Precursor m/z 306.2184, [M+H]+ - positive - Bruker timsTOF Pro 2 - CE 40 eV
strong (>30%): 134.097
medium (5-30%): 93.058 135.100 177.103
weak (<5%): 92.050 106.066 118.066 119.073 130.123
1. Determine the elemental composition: C17H27N3O2
2. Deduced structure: CCCC1CN(C(=O)NC(c2ccccn2)C(C)C)CCO1
